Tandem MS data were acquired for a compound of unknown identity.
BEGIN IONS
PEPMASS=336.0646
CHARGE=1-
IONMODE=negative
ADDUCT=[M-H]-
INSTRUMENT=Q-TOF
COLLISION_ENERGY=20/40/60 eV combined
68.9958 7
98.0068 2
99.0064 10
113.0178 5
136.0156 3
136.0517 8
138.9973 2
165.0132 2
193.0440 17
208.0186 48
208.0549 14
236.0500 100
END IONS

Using [M-H]-, the arithmetic 336.0646 + 1.0073 gives 337.0719 Da for M.
formula_candidates=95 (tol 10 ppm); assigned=C12H14F3N3O3S; error=+3.2 ppm; rdbe=6
Consistent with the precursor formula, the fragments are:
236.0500 C10H10N3O2S-, loss of C2H3F3O
208.0549 C9H10N3OS-, loss of C3H3F3O2
208.0186 C8H6N3O2S-, loss of C4H7F3O
193.0440 C9H9N2OS-, loss of C3H4F3NO2
113.0178 C4H5N2S-, loss of C8H8F3NO3
99.0064 C2H2F3O-, loss of C10H11N3O2S
68.9958 CF3-, loss of C11H13N3O3S
Assign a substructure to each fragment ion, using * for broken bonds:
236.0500 *C(=O)N1CCCC1C(=O)Nc1nc(C)cs1
208.0549 *N1CCCC1C(=O)Nc1nc(C)cs1
193.0440 *CCCC(*)C(=O)Nc1nc(C)cs1
113.0178 *Nc1nc(C)cs1
This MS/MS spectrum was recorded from Cc1csc(NC(=O)C2CCCN2C(=O)OCC(F)(F)F)n1, which has the formula C12H14F3N3O3S.
